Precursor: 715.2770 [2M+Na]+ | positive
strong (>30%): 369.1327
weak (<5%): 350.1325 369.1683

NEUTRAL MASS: 346.1441
FORMULA: C17H19FN4O3
PRECURSOR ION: C34H38F2N8NaO6+
INSTRUMENT: Bruker timsTOF Pro 2
COLLISION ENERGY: 20 eV
CCS: 247.2
